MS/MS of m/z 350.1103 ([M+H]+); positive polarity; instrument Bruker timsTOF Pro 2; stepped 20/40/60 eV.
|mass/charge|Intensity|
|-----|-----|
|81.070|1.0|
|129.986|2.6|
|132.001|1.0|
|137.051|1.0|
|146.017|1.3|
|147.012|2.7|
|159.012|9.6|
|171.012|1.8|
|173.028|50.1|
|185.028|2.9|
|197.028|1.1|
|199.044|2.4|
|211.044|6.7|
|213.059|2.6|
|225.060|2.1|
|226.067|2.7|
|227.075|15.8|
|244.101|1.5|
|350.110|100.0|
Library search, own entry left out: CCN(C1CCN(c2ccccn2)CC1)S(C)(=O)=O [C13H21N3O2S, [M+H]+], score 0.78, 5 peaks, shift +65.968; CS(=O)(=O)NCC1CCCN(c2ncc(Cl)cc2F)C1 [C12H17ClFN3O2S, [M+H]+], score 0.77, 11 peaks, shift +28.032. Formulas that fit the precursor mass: C14H21ClFN3O2S (+0.9 ppm), C17H14F3N3O2 (-2.3 ppm), C11H25ClFN3O2S2 (-8.7 ppm), C18H15N5OS (+9.4 ppm); 86 CHNOPSFCl formulas within 10 ppm. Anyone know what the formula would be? C14H21ClFN3O2S. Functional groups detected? sulfonamide, pyridine, piperidine, aryl fluoride, aryl chloride. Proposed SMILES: c1(Cl)cnc(N2CCCC(CNS(=O)(=O)C(C)C)C2)c(F)c1.
